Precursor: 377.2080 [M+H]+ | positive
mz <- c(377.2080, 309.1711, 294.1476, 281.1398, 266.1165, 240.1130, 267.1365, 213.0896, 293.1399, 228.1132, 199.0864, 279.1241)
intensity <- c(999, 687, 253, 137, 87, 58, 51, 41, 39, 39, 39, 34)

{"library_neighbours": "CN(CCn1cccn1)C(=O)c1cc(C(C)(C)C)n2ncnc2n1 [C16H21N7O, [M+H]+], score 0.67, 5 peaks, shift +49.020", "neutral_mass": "376.2012", "formula": "C21H24N6O", "fragments": "309.1711 C18H21N4O+; 294.1476 C17H18N4O+; 281.1398 C16H17N4O+", "smiles": "COc1ccccc1-c1c(C)nn2c(NCCCn3ccnc3)cc(C)nc12", "instrument": "Orbitrap ID-X, MSn scans merged into one pseudo-MS2", "collision_energy": "merged NCE 20/40/45/60"}
